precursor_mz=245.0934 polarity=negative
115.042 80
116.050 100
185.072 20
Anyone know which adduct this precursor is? [M-H]-. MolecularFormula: C13H14N2O3. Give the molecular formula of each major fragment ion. 185.072 C11H9N2O-, 116.050 C8H6N-. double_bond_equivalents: 8. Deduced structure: COC(=O)C(C)NC(=O)c1ccc2[nH]ccc2c1. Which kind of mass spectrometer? Bruker timsTOF Pro 2. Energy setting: 40 eV. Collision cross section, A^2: 161.7.
